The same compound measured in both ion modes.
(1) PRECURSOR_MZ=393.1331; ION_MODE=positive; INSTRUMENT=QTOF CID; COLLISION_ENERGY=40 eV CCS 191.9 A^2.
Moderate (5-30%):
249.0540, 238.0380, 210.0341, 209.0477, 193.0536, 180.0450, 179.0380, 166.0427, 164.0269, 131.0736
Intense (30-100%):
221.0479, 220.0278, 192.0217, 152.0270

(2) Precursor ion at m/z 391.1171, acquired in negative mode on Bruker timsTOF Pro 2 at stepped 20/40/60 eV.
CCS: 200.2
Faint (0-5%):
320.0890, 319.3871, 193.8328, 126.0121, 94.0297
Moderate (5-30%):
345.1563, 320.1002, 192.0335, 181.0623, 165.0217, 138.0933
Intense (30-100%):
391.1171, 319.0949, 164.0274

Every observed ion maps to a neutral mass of 392.1258 from 393.1331 as [M+H]+, 392.1244 from 391.1171 as [M-H]-.
Formula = C18H21ClN4O4
Fragments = from the [M-H]- precursor, 319.0949 C15H16ClN4O2-, 192.0335 C9H7ClN3-, 138.0933 C8H12NO-, 94.0297 C5H4NO-
Smiles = Cc1c(C(=O)N(CCC(=O)O)C2CCOCC2)nnn1-c1ccccc1Cl
